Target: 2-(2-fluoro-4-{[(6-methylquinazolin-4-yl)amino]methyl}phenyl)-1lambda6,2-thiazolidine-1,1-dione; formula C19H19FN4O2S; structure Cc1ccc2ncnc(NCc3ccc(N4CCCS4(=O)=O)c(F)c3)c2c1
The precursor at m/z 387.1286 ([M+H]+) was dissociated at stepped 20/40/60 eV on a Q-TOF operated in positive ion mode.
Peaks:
high: m/z 136.0566 [C8H7FN+]	228.0503 [C10H11FNO2S+]	387.1306 [C19H20FN4O2S+]
mid: m/z 164.0879 [C10H11FN+]	180.0831
low: m/z 108.0377 [C7H5F+]	109.0452 [C7H6F+]	124.0562 [C7H7FN+]	137.0646	162.0722 [C10H9FN+]
CCS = 193.1
